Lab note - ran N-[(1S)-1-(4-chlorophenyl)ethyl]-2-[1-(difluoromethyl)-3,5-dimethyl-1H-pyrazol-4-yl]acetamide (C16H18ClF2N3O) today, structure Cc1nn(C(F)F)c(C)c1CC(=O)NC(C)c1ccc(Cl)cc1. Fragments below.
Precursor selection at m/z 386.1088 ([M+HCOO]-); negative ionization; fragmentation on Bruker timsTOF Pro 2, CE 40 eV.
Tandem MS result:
S over 30%: 109.0761 [C6H9N2-]; 119.0609 [C7H7N2-]; 139.0671 [C7H8FN2-]
M 5 to 30%: 159.0738 [C7H9F2N2-]; 340.1022 [C16H17ClF2N3O-]
W up to 5%: 78.0340 [C5H4N-]; 111.0000; 180.0220 [C9H7ClNO-]
